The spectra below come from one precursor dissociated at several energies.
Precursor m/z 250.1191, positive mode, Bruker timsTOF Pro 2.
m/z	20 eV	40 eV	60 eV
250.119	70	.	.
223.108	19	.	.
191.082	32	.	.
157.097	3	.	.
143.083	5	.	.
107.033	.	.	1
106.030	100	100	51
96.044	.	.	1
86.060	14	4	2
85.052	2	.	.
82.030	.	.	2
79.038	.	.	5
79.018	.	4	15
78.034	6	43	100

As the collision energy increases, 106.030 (C6H4NO+) gives way to 78.034 (C5H4N+) as the dominant ion.
PRECURSOR_TYPE:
[M+H]+
Neutral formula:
C12H15N3O3
Structure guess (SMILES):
CNC(=O)C1CN(Cc2ccc(C#N)o2)CCO1
